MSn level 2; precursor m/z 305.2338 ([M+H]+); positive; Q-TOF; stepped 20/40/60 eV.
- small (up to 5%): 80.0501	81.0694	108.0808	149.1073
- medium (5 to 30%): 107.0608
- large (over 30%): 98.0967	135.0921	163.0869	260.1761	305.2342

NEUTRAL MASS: 304.2263
PRECURSOR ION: C17H29N4O+
FRAGMENTS: 260.1761 C15H22N3O+, 163.0869 C9H11N2O+, 135.0921 C8H11N2+, 107.0608 C6H7N2+, 98.0967 C6H12N+
NEUTRAL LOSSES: C2H7N (dimethylamine or ethylamine) to 260.1761
FORMULA: C17H28N4O
RDBE: 6
GROUPS: amide; tertiary amine; pyrazole
SMILES: CN(C)C1CCCN(C(=O)Cc2cnn3c2CCCC3)CC1
